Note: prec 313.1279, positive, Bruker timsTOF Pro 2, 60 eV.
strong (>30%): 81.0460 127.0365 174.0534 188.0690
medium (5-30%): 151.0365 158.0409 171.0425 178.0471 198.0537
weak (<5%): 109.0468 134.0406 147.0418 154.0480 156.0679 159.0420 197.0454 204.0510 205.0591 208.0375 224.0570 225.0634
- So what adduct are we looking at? [M+H]+
- Neutral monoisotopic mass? 312.1198
- What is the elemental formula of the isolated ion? C14H16F3N4O+
- For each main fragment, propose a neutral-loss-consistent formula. 198.0537 C10H7F3N+; 188.0690 C9H9F3N+; 174.0534 C8H7F3N+
- Which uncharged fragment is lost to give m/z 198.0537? C4H9N3O
- Which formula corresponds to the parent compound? C14H15F3N4O
- From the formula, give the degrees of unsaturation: 8
- Can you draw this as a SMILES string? CN(Cc1c[nH]cn1)C(=O)C(N)c1cccc(C(F)(F)F)c1
